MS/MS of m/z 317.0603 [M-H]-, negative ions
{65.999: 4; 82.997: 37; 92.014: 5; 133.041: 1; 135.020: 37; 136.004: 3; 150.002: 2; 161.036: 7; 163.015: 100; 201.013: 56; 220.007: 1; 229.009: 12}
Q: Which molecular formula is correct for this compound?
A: C15H14N2O4S
Q: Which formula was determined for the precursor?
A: C15H13N2O4S-
Q: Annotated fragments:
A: 229.009 C11H5N2O2S-, 201.013 C10H5N2OS-, 161.036 C8H5N2O2-, 82.997 C4H3S-
Q: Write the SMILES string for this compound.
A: CC(=O)Nc1cc2c(cc1NC(=O)c1cccs1)OCCO2
Q: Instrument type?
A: Bruker timsTOF Pro 2
Q: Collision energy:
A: 60 eV
Q: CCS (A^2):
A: 174.6
